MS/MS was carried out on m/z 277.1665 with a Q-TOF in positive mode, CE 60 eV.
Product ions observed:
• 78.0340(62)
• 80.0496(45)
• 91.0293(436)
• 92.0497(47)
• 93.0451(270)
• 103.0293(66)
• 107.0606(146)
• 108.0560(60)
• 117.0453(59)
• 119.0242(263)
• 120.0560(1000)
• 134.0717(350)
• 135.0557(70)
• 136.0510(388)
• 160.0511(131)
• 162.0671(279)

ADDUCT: [M+H]+
NEUTRAL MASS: 276.1586
PRECURSOR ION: C14H21N4O2+
FRAGMENTS: 162.0671 C8H8N3O+, 136.0510 C6H6N3O+, 134.0717 C7H8N3+, 120.0560 C6H6N3+, 119.0242 C6H3N2O+, 107.0606 C6H7N2+, 93.0451 C5H5N2+, 91.0293 C5H3N2+
FORMULA: C14H20N4O2
RDBE: 7
GROUPS: urea, pyridine, morpholine
SMILES: CC1CN(C(=O)Nc2cccnc2N2CCOCC2)C1
